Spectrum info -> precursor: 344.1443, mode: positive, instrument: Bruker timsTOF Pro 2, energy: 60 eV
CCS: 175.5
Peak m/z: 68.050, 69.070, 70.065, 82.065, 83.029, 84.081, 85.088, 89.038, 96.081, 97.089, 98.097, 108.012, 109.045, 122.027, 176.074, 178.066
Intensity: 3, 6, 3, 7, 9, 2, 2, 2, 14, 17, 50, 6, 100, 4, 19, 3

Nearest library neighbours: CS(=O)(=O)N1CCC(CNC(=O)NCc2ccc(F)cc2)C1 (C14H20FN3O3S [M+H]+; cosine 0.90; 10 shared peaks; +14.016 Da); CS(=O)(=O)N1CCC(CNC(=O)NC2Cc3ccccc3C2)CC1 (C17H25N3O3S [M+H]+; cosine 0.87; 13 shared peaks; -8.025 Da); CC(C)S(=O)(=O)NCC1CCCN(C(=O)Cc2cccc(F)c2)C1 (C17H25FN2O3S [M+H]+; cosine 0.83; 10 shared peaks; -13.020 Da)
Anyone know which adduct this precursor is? [M+H]+
Which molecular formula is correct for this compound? C15H22FN3O3S
Assigned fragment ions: 176.074 C7H14NO2S+, 109.045 C7H6F+, 98.097 C6H12N+
Hydrogen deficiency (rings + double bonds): 6
Deduced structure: CS(=O)(=O)N1CCC(CNC(=O)NCc2ccccc2F)CC1
